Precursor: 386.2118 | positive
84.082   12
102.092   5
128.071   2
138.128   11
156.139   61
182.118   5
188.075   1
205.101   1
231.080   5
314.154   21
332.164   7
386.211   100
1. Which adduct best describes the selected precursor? [M+H]+
2. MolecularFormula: C18H31N3O4S
3. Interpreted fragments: 332.164 C14H26N3O4S+; 314.154 C14H24N3O3S+; 156.139 C9H18NO+; 138.128 C9H16N+; 84.082 C5H10N+
4. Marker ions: 84.082 = tetrahydropyridinium (piperidine type)
5. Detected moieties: sulfonamide, urea, piperidine
6. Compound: 3-cyclobutoxy-N-[(3R)-1-(cyclopropanesulfonyl)piperidin-3-yl]piperidine-1-carboxamide
7. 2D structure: O=C(NC1CCCN(S(=O)(=O)C2CC2)C1)N1CCCC(OC2CCC2)C1
8. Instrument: Bruker timsTOF Pro 2
9. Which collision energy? 20 eV
10. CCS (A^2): 188.3
